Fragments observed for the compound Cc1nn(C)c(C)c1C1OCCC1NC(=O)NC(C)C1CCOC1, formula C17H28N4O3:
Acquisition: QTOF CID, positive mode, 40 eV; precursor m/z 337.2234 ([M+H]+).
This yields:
  m/z (Th)          I
   86.0609        430
  111.0926        323
  123.0927        425
  161.1086        383
  166.1351        760
  178.1350        916
  196.1454       1000
  222.1249        401
Ion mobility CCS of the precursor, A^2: 173.6
